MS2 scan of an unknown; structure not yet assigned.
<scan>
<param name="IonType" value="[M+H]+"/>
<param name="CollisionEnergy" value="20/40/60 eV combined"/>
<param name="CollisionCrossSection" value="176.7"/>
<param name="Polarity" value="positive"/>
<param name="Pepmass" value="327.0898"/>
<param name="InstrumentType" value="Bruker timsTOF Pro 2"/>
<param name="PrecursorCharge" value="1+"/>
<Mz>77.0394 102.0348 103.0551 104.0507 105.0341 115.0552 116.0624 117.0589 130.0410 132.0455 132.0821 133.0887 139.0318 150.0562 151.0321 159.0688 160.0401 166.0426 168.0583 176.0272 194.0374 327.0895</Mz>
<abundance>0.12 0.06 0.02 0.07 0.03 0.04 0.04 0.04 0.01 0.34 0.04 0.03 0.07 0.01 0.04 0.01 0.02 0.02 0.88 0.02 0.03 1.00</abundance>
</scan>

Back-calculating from [M+H]+, 327.0898 - 1.0073 yields a neutral mass of 326.0825 Da.
formula_candidates=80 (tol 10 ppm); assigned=C18H15ClN2O2; error=+1.0 ppm; rdbe=12
Identify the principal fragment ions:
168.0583 C9H11ClN+, loss of C9H5NO2
139.0318 C8H8Cl+, loss of C10H8N2O2
132.0455 C8H6NO+, loss of C10H10ClNO
104.0507 C7H6N+, loss of C11H10ClNO2
77.0394 C6H5+, loss of C12H11ClN2O2; phenyl
Structure: O=C(Cc1noc2ccccc12)N1CCc2c(Cl)cccc2C1 (C18H15ClN2O2).
